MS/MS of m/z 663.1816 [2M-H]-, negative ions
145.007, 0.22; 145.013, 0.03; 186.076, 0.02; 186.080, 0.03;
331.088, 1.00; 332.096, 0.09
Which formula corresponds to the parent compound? C15H16N4O3S
Rings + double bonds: 10
What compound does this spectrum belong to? N-(2-ethyl-4-oxo-1,4-dihydroquinolin-6-yl)-1-methyl-1H-imidazole-4-sulfonamide
Propose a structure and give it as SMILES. CCc1cc(=O)c2cc(NS(=O)(=O)c3cn(C)cn3)ccc2[nH]1
MS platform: Bruker timsTOF Pro 2
Energy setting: 40 eV
CCS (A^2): 233.4
